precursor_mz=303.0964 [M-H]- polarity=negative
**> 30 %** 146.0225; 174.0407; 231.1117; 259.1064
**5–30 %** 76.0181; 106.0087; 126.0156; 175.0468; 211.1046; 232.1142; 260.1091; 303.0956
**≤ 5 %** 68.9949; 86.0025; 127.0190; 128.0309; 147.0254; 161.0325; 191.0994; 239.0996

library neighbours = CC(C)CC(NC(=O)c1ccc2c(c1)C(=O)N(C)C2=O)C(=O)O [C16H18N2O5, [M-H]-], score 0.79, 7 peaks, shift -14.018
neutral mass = 304.1035
formula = C13H15F3N2O3
fragments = 259.1064 C12H14F3N2O-; 231.1117 C11H14F3N2-; 211.1046 C11H13F2N2-; 174.0407 C7H5F3N2-; 146.0225 C6H3F3N-; 126.0156 C6H2F2N-; 106.0087 C6HFN-; 76.0181 C5H2N-
rdbe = 6
smiles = CCC(C)C(NC(=O)c1ccc(C(F)(F)F)cn1)C(=O)O
instrument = Bruker timsTOF Pro 2
collision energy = stepped 20/40/60 eV
ccs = 182.4
